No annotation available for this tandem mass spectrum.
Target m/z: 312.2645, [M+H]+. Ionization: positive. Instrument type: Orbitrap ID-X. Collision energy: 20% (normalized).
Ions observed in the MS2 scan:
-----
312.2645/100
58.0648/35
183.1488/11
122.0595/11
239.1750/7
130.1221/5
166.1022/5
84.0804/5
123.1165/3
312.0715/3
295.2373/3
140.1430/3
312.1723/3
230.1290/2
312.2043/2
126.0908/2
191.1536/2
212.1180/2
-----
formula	C17H33N3O2
rdbe	3
groups	secondary amine, urea, piperidine, morpholine
smiles	CC1CN(C(=O)NC2CC(C)(C)NC(C)(C)C2)CC(C)(C)O1
name	2,2,6-trimethyl-N-(2,2,6,6-tetramethylpiperidin-4-yl)morpholine-4-carboxamide
